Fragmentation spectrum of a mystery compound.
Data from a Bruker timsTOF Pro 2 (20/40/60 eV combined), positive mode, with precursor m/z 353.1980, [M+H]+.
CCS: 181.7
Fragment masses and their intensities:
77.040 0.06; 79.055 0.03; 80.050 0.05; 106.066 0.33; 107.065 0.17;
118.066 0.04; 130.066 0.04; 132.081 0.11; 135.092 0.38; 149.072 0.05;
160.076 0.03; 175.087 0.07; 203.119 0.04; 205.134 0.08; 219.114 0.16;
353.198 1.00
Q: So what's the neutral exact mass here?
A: 352.1899
Q: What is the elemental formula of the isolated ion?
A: C20H25N4O2+
Q: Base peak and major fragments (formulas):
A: 219.114 C12H15N2O2+, 205.134 C12H17N2O+, 135.092 C8H11N2+, 132.081 C9H10N+, 106.066 C7H8N+
Q: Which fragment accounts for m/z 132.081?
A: C9H10N+
Q: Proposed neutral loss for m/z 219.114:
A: C8H10N2
Q: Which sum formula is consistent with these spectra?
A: C20H24N4O2
Q: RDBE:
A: 11
Q: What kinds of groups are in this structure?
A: amide; lactam; pyridine
Q: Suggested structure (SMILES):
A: CCN1C(=O)CCC(C(=O)NCc2ccc(C)nc2)C1c1ccncc1
